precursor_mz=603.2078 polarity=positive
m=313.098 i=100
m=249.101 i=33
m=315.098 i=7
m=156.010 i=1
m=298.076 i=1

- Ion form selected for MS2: [2M+Na]+
- Determine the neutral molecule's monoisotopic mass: 290.1089
- Which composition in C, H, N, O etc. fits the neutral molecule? C15H18N2O2S
- PRECURSOR_FORMULA: C30H36N4NaO4S2+
- Note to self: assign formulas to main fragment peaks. 313.098 C15H18N2NaO2S+; 249.101 C14H14N2NaO+
- Resolved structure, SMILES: c12ccccc1cc(CNC(=O)NCCS(C)=O)cc2
- MS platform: Bruker timsTOF Pro 2
- CE: 40 eV
- CCS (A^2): 236.8
